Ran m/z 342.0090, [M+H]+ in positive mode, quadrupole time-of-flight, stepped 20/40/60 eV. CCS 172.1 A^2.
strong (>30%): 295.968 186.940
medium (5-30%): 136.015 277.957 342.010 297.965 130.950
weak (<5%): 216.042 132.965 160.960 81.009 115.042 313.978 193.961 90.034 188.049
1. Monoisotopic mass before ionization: 341.0011
2. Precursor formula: C12H13BrN3O4+
3. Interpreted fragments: 295.968 C10H7BrN3O3+, 186.940 C6H4BrO2+, 136.015 C5H2N3O2+
4. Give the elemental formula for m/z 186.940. C6H4BrO2+
5. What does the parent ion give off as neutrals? C2H6O (ethanol) to 295.968
6. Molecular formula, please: C12H12BrN3O4
7. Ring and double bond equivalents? 8
8. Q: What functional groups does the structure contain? ester; amide; furan; pyrazole; aryl bromide
9. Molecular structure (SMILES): CCOC(=O)c1cc(NC(=O)c2oc(Br)cc2C)[nH]n1
